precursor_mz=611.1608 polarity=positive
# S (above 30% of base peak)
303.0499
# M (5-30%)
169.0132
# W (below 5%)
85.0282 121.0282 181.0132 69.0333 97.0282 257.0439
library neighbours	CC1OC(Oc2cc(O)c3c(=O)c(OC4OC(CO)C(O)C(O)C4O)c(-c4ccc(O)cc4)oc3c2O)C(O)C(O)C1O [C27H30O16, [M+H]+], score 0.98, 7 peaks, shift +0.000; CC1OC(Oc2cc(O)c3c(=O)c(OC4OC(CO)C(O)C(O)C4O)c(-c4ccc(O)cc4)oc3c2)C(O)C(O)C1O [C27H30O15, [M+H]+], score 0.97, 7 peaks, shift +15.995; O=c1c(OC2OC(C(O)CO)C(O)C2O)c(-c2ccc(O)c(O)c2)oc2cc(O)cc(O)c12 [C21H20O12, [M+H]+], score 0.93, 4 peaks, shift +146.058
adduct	[M+H]+
formula	C27H30O16
fragments	303.0499 C15H11O7+; 169.0132 C7H5O5+; 121.0282 C7H5O2+; 85.0282 C4H5O2+
class	Phenylpropanoids and polyketides > Flavonoids
np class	Shikimates and Phenylpropanoids / Flavonoids / Flavonols
smiles	CC1OC(Oc2cc(O)c3c(=O)c(O)c(-c4ccc(O)cc4)oc3c2O)C(O)C(OC2OC(CO)C(O)C(O)C2O)C1O
name	Rhodiosin
main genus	Rhodiola
instrument	Orbitrap ID-X
collision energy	NCE 60
